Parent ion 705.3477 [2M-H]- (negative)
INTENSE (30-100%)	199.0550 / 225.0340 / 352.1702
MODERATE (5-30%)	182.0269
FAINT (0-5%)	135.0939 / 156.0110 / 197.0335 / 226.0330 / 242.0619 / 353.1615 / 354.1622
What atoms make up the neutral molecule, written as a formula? C17H27N3O3S. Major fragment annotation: 352.1702 C17H26N3O3S-, 225.0340 C9H9N2O3S-, 199.0550 C8H11N2O2S-, 182.0269 C8H8NO2S-, 135.0939 C8H11N2-. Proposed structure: CC(NC(=O)NC1CCCCCCC1)c1cccc(S(N)(=O)=O)c1. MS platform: Bruker timsTOF Pro 2. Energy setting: 60 eV. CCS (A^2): 261.6.
